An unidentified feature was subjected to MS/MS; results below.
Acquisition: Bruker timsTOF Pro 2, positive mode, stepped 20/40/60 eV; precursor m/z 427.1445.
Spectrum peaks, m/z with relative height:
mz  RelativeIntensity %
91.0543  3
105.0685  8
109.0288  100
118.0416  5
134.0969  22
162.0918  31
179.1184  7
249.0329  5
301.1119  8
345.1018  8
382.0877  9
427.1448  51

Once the [M+H]+ adduct is accounted for, M = 427.1445 - 1.0073 = 426.1372 Da.
Formula: C21H22N4O4S, +2.5 ppm, RDBE 13 (one of 226 candidates at 10 ppm).
Diagnostic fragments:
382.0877 C19H16N3O4S+, loss of dimethylamine or ethylamine (C2H7N)
345.1018 C16H17N4O3S+, loss of C5H6O
301.1119 C15H17N4OS+, loss of C6H6O3
179.1184 C10H15N2O+, loss of C11H8N2O3S
162.0918 C10H12NO+, loss of C11H11N3O3S
134.0969 C9H12N+, loss of C12H11N3O4S
109.0288 C6H5O2+, loss of C15H18N4O2S
This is N-{4-[({[4-(dimethylcarbamoyl)phenyl]methyl}carbamoyl)methyl]-1,3-thiazol-2-yl}-2-methylfuran-3-carboxamide (C21H22N4O4S): Cc1occc1C(=O)Nc1nc(CC(=O)NCc2ccc(C(=O)N(C)C)cc2)cs1
